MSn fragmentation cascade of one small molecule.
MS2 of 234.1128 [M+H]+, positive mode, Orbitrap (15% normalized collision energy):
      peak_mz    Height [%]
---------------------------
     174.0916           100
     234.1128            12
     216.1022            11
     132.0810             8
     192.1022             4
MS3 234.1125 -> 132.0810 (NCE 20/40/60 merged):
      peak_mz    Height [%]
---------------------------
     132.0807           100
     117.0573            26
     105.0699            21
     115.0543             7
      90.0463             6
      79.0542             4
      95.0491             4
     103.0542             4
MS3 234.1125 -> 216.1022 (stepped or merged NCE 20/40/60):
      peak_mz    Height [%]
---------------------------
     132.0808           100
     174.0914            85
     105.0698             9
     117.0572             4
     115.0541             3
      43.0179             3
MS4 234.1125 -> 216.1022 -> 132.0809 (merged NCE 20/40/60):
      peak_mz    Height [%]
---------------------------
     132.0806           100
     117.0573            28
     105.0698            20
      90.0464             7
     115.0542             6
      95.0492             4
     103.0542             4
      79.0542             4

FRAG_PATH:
C13H16NO3+ -(C4H6O3)-> C9H10N+
C13H16NO3+ -(H2O)-> C13H14NO2+ -(C4H4O2)-> C9H10N+
- Elemental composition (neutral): C13H15NO3
- Compound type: Organoheterocyclic compounds / Tetrahydroisoquinolines
- Output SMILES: C(C)(=O)N1CCc2ccccc2C1CC(=O)O
